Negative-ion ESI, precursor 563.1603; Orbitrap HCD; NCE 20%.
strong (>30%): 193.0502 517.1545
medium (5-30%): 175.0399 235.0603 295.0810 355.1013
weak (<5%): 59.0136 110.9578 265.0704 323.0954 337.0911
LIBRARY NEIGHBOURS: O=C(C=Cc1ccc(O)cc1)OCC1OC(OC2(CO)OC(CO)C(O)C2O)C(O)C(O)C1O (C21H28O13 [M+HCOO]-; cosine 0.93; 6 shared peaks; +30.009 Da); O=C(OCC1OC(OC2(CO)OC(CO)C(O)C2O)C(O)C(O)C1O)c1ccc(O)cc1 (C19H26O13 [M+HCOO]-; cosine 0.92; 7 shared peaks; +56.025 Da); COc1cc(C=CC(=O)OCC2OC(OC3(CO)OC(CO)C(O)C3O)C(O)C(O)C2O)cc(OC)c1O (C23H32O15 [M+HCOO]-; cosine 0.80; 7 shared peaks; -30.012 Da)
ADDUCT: [M+HCOO]-
NEUTRAL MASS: 518.1636
FORMULA: C22H30O14
FRAGMENTS: 517.1545 C22H29O14-, 355.1013 C16H19O9-, 235.0603 C12H11O5-, 193.0502 C10H9O4-, 175.0399 C10H7O3-
DIAGNOSTIC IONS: 59.0136 = acetate or sugar cross-ring ion
NP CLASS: Shikimates and Phenylpropanoids / Phenylpropanoids (C6-C3) / Cinnamic acids and derivatives
NAME: Arillatose B
SMILES: COc1cc(C=CC(=O)OCC2OC(OC3(CO)OC(CO)C(O)C3O)C(O)C(O)C2O)ccc1O
REPORTED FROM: Beta vulgaris
